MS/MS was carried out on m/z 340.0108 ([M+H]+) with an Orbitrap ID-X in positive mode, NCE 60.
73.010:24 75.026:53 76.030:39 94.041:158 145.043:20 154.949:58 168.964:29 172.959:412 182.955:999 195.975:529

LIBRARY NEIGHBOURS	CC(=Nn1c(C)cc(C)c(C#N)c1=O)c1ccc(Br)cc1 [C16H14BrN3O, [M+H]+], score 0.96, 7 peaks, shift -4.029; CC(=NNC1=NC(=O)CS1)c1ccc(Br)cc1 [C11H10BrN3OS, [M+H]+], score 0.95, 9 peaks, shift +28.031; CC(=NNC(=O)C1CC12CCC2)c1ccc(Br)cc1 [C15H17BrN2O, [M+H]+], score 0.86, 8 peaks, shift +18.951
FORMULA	C13H14BrN3OS
GROUPS	thioether, benzene ring, aryl bromide
SMILES	CCC1SC(NN=C(C)c2ccc(Br)cc2)=NC1=O
